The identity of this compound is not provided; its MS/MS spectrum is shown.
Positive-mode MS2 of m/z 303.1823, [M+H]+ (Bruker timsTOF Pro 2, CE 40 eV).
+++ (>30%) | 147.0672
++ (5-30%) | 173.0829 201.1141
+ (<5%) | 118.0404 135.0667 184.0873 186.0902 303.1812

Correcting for [M+H]+, the parent compound comes out at 303.1823 - 1.0073 = 302.1750 Da.
My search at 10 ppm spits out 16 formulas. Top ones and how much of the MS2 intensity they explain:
C16H22N4O2 +2.5 ppm, 100%
C14H27N2O3P -3.0 ppm, 99%
C15H27ClN2O2 -3.6 ppm, 99%
C9H19FN10O +7.6 ppm, 97%
Going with C16H22N4O2 here - most fragments fit it, +2.5 ppm off, RDBE 8.
Peak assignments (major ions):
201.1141 C11H13N4+, loss of C5H10O2
173.0829 C9H9N4+, loss of C7H14O2
147.0672 C7H7N4+, loss of C9H16O2
118.0404 C6H4N3+, loss of C10H19NO2
The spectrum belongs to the C16H22N4O2 compound c1nc(N2CCC(OCC3CCOC3)CC2)c2cc[nH]c2n1.
